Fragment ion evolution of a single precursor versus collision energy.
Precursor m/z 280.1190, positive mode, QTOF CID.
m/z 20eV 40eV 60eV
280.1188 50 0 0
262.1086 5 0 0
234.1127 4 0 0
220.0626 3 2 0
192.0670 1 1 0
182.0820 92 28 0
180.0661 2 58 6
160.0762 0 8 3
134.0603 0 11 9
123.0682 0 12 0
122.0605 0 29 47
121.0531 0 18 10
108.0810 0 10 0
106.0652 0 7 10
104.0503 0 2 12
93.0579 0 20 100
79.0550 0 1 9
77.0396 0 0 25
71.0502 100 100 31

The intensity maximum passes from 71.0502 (C4H7O+) at low energy to 93.0579 (C6H7N+) at high energy.
Question: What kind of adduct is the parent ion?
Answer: [M+H]+
Question: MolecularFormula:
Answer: C14H17NO5
Question: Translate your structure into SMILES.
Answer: Cc1cc(OCC(=O)O)ccc1NC(=O)C1CCCO1
Question: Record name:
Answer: 2-{3-methyl-4-[(2S)-oxolane-2-amido]phenoxy}acetic acid
